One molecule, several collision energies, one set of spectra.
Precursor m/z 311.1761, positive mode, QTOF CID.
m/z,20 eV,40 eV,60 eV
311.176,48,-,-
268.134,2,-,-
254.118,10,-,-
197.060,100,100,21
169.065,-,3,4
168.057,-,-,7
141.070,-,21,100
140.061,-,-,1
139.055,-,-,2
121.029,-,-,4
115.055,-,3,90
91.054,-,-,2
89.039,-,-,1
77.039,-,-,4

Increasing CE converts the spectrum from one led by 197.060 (C13H9O2+) to one led by 141.070 (C11H9+).
Ionized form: [M+H]+
Which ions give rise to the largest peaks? 254.118 C16H16NO2+, 197.060 C13H9O2+, 141.070 C11H9+
What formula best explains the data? C19H22N2O2
Deduced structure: c1(Oc2ccc(C(=O)N3CCCN(C)CC3)cc2)ccccc1
Proposed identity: 1-methyl-4-(4-phenoxybenzoyl)-1,4-diazepane
